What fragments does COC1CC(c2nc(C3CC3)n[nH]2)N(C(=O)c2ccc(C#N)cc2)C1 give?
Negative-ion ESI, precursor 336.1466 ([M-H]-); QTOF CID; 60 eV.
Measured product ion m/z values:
m_z <- c(102.035, 146.072, 134.072, 127.030, 173.083, 118.029, 132.056, 91.031, 147.080, 174.067, 148.088, 158.073, 222.067, 105.032, 128.049, 116.051)
h <- c(100, 37, 26, 25, 14, 7, 6, 6, 5, 4, 3, 3, 3, 3, 2, 2)
ion <- c("C7H4N-", "C8H8N3-", "C7H8N3-", "C8H3N2-", "C9H9N4-", "C7H4NO-", "C7H6N3-", "C5H3N2-", NA, "C9H8N3O-", "C8H10N3-", "C9H8N3-", "C13H8N3O-", "C5H3N3-", "C9H6N-", "C8H6N-")
CCS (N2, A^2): 184.2
